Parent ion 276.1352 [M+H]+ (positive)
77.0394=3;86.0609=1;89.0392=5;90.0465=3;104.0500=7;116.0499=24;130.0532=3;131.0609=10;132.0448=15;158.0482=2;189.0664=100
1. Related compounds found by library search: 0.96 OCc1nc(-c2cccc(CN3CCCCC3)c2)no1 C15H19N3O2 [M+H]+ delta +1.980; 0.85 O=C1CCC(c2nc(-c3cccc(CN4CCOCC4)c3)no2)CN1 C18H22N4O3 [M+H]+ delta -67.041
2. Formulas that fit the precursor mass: C11H18FN3O4 (-0.8 ppm), C13H22ClNO3 (-3.3 ppm), C14H17N3O3 (+3.4 ppm), C9H18ClN7O (+6.5 ppm); 18 CHNOPSFCl formulas within 10 ppm
3. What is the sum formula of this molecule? C14H17N3O3
4. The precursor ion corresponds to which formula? C14H18N3O3+
5. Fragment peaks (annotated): 189.0664 C10H9N2O2+, 131.0609 C8H7N2+, 116.0499 C8H6N+, 104.0500 C7H6N+, 89.0392 C7H5+
6. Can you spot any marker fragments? 77.0394 = phenyl
7. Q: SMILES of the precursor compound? C1CN(Cc2cccc(-c3noc(CO)n3)c2)CCO1
8. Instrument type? Bruker timsTOF Pro 2
9. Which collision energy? 40 eV
10. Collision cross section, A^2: 170.9
